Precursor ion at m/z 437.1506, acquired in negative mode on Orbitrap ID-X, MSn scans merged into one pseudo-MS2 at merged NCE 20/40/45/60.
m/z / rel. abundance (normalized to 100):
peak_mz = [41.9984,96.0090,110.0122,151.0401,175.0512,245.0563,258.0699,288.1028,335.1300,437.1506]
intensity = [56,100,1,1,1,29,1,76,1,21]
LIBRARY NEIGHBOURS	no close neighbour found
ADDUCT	[M-H]-
CANDIDATE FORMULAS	C27H22N2O4 (-0.2 ppm), C19H27Cl2F3N4 (+3.2 ppm), C19H26F4N2O3S (-4.9 ppm); 119 CHNOPSFCl formulas within 5 ppm
FORMULA	C27H22N2O4
RDBE	18
SMILES	COc1ccc(C(=O)NN2C(=O)C3C4c5ccccc5C(C)(c5ccccc54)C3C2=O)cc1
